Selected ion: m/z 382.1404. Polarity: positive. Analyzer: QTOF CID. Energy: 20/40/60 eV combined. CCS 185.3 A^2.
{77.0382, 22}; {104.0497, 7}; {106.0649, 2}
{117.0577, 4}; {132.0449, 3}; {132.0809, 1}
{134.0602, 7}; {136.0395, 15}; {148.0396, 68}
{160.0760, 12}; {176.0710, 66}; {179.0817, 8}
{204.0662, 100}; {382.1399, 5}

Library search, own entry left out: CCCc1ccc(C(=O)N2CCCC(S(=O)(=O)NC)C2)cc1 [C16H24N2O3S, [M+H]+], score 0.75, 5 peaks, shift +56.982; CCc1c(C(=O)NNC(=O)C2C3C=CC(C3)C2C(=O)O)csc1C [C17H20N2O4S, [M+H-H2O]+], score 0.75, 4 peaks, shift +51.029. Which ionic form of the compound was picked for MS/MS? [M+H]+. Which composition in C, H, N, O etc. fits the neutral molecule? C20H19N3O5. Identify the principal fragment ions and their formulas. 204.0662 C11H10NO3+, 176.0710 C10H10NO2+, 148.0396 C8H6NO2+, 136.0395 C7H6NO2+, 77.0382 C6H5+. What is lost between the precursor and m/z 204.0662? C9H10N2O2. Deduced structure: c12ccccc1N(C(=O)CCCn1c(=O)oc3ccccc31)CC(C(N)=O)O2. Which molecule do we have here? 4-[4-(2-oxo-2,3-dihydro-1,3-benzoxazol-3-yl)butanoyl]-3,4-dihydro-2H-1,4-benzoxazine-2-carboxamide.
